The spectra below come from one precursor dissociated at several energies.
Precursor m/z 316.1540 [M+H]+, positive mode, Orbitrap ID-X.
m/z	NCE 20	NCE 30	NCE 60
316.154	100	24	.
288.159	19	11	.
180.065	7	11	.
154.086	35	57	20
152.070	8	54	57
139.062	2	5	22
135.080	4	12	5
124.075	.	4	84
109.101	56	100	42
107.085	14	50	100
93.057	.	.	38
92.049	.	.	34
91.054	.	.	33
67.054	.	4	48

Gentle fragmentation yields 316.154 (C18H22NO4+) as the main ion, while stronger fragmentation makes 107.085 (C8H11+) the main ion.
Question: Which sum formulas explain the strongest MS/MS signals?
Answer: 288.159 C17H22NO3+; 180.065 C9H10NO3+; 154.086 C8H12NO2+; 152.070 C8H10NO2+; 139.062 C7H9NO2+; 135.080 C9H11O+; 124.075 C7H10NO+; 109.101 C8H13+
Question: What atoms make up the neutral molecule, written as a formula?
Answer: C18H21NO4
Question: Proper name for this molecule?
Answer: 2-(2,4-dimethoxyphenyl)-5,6-dimethyl-3a,4,7,7a-tetrahydro-1H-isoindole-1,3(2H)-dione
Question: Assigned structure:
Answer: COc1ccc(N2C(=O)C3CC(C)=C(C)CC3C2=O)c(OC)c1
